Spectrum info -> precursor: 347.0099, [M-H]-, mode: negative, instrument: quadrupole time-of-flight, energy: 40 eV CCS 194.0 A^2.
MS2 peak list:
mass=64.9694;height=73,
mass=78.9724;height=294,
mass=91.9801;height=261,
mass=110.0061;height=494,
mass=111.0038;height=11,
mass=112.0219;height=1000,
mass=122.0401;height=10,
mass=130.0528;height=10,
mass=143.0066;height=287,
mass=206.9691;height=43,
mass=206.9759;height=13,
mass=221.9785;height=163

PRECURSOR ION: C13H13ClFN2O2S2-
FRAGMENTS: 143.0066 C7H5ClF-; 112.0219 C5H6NS-; 110.0061 C5H4NS-; 91.9801 CH2NO2S-; 64.9694 HO2S-
FORMULA: C13H14ClFN2O2S2
RDBE: 7
SMILES: Cc1cnc(CCNS(=O)(=O)Cc2ccc(F)c(Cl)c2)s1
NAME: 1-(3-chloro-4-fluorophenyl)-N-[2-(5-methyl-1,3-thiazol-2-yl)ethyl]methanesulfonamide
